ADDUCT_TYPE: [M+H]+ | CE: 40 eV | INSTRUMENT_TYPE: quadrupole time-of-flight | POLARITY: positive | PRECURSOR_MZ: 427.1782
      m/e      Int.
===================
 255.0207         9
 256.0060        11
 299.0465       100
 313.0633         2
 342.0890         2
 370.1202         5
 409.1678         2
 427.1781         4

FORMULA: C20H25F3N4OS
GROUPS: amide; tertiary amine; benzene ring; piperazine; thiazole; trifluoromethyl
SMILES: C1CN(CCNC(=O)c2csc(-c3cccc(C(F)(F)F)c3)n2)CC(C)(C)N1C
NAME: 2-[3-(trifluoromethyl)phenyl]-N-[2-(3,3,4-trimethylpiperazin-1-yl)ethyl]-1,3-thiazole-4-carboxamide
